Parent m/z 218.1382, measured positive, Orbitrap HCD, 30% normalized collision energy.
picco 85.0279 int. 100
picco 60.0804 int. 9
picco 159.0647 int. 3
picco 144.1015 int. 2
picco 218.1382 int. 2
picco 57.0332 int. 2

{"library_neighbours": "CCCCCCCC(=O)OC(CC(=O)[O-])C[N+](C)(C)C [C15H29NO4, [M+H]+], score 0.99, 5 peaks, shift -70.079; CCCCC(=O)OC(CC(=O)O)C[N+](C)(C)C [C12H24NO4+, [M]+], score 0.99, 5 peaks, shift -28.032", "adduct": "[M]+", "formula": "C10H20NO4+", "diagnostic_ions": "85.0279 = acylcarnitine marker, 60.0804 = protonated trimethylamine", "class": "Fatty acid esters", "np_class": "Fatty acids / Fatty esters", "smiles": "CCC(=O)OC(CC(=O)O)C[N+](C)(C)C", "name": "Propionyl-L-Carnitine", "main_family": "Hominidae"}
